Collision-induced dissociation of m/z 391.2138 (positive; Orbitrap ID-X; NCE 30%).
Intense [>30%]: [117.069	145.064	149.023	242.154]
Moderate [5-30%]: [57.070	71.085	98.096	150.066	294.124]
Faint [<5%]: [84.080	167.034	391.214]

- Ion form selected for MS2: [M+H]+
- Monoisotopic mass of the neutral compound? 390.2056
- For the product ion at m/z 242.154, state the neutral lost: C7H7N3O
- Which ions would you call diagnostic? 84.080 = tetrahydropyridinium (piperidine type); 57.070 = butyl cation
- Molecular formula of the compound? C23H26N4O2
- Anyone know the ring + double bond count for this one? 13
- Output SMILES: c1(OCC2CCN(C(=O)C3(c4ccccc4)CC3)CC2)ccc2nc(C)cn2n1
